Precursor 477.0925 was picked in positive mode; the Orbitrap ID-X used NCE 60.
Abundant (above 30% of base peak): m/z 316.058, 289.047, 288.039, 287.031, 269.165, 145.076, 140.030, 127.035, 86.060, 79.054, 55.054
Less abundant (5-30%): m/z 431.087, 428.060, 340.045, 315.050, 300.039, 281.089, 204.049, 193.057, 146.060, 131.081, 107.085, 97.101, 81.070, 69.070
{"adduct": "[M+H]+", "neutral_mass": "476.0852", "formula": "C25H15ClF2N4O2", "rdbe": "19", "groups": "carboxylic acid, aniline nitrogen, benzene ring, pyrimidine, aryl fluoride, aryl chloride", "smiles": "O=C(O)c1ccc(Nc2ncc3c(n2)-c2ccc(Cl)cc2C(c2c(F)cccc2F)=NC3)cc1"}
